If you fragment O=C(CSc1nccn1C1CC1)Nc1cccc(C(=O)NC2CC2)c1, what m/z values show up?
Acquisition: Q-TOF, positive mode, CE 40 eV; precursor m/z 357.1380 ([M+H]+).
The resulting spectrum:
[
92.050 7 "C6H6N+"
107.061 11 "C6H7N2+"
111.002 15 "C4H3N2S+"
119.061 15 "C7H7N2+"
120.045 28 "C7H6NO+"
125.017 18 "C5H5N2S+"
132.045 15 "C8H6NO+"
139.033 14 "C6H7N2S+"
141.049 21 "C6H9N2S+"
153.049 93 "C7H9N2S+"
160.040 16 "C9H6NO2+"
181.044 100 "C8H9N2OS+"
]
CCS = 185.7
